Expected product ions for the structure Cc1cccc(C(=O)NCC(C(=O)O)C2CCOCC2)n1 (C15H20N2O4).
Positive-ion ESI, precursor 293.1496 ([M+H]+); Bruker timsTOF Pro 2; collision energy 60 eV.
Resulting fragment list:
65.039:118[C5H5+] 67.054:58[C5H7+] 77.039:118[C6H5+] 79.054:30[C6H7+] 91.055:56[C7H7+] 92.050:999[C6H6N+] 95.050:195[C6H7O+] 120.045:32[C7H6NO+]
CCS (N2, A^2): 171.9
